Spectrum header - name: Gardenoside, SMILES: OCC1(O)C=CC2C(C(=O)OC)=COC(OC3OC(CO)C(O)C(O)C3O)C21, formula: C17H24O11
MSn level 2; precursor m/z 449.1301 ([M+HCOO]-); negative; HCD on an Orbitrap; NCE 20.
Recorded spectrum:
strong (>30%): 241.0712 [C11H13O6-]
medium (5-30%): 403.1233 [C17H23O11-] 127.0400 [C6H7O3-] 223.0606 [C11H11O5-] 44.9979 [CHO2-]
weak (<5%): 101.0243 [C4H5O3-] 89.0242 [C3H5O3-] 179.0559 [C6H11O6-] 119.0349 [C4H7O4-]
